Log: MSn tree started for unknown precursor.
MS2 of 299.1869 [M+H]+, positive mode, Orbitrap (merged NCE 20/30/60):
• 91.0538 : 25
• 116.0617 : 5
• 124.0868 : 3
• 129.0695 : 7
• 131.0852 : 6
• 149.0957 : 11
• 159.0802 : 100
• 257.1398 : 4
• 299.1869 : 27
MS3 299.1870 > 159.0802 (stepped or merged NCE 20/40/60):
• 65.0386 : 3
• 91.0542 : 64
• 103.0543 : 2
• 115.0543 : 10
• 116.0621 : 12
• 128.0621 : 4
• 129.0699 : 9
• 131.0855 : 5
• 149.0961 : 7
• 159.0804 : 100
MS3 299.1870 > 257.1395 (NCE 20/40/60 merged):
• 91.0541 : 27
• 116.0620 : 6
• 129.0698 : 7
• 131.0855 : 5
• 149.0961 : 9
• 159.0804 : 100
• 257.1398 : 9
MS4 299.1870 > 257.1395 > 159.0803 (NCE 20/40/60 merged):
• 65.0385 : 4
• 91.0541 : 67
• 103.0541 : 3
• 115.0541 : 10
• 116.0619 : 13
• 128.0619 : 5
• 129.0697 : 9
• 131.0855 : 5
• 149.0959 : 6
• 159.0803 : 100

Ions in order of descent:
C17H23N4O+ -(C6H12N4)-> C11H11O+
C17H23N4O+ -(C3H6)-> C14H17N4O+ -(C3H6N4)-> C11H11O+
FORMULA	C17H22N4O
SMILES	CC(C)n1cnnc1CNC(=O)c1ccc2c(c1)CCCC2
